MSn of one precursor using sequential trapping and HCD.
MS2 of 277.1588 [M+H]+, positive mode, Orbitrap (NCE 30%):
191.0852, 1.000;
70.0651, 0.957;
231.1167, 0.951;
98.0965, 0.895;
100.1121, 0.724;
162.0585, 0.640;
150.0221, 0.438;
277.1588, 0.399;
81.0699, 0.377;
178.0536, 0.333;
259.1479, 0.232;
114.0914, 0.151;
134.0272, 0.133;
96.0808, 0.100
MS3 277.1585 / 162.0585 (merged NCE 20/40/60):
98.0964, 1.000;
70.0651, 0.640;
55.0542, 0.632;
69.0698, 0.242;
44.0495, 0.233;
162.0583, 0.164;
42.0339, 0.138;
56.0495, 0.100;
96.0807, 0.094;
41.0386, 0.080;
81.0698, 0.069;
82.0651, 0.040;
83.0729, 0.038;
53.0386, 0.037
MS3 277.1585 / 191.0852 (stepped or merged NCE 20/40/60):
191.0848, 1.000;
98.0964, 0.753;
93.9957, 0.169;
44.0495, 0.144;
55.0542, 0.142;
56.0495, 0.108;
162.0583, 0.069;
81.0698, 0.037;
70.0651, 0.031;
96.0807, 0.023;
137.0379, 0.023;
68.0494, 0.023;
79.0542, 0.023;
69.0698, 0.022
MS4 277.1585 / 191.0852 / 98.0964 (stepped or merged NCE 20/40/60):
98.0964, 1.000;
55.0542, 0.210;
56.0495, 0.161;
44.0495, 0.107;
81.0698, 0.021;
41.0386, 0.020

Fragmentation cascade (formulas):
C12H25N2O3S+, minus C6H13NO gives C6H12NO2S+
C12H25N2O3S+, minus C5H10O gives C7H15N2O2S+, minus CH3NO2S gives C6H12N+
Based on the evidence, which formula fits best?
C12H24N2O3S
Structural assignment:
O=S(=O)(N1CCCCCC1)N1CCCC1CCO
